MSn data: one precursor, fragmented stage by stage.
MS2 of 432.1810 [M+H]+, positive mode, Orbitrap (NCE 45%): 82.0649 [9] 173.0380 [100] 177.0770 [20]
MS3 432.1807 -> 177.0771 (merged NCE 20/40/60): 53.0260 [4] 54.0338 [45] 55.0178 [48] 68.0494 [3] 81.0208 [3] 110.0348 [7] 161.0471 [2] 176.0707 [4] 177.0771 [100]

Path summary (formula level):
C19H26N7O3S+ -(C11H17N3O2S)-> C8H9N4O+
formula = C19H25N7O3S
smiles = n1nc2ccc(OCC3CCN(S(=O)(=O)c4c(C)nn(C)c4C)C3)nn2c1C1CC1
